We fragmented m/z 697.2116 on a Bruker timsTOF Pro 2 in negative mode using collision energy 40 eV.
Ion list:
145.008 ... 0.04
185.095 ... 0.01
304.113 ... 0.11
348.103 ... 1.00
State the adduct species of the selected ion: [2M-H]-
Give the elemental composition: C16H19N3O4S
Assign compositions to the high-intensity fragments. 304.113 C15H18N3O2S-, 145.008 C4H5N2O2S-
Proposed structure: Cn1nccc1S(=O)(=O)N1CC(CCC(=O)O)Cc2ccccc21
